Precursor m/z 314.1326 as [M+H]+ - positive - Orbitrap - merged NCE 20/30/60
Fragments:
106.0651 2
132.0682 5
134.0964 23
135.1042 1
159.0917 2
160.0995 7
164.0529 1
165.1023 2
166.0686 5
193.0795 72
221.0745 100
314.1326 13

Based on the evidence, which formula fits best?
C17H19N3OS
Give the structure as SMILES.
Cc1nc(SCC(=O)Nc2ccccc2)nc2c1CCCC2
